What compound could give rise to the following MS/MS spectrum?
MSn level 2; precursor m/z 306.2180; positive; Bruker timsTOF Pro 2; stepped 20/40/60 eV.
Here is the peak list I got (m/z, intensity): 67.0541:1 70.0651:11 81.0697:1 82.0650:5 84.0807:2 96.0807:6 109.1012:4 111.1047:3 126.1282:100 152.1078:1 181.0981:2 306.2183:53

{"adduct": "[M+H-H2O]+", "formula": "C17H29N3O3", "smiles": "O1C(C)(C)CN(C(=O)NCCCc2c(C)noc2C)CC1(C)C"}
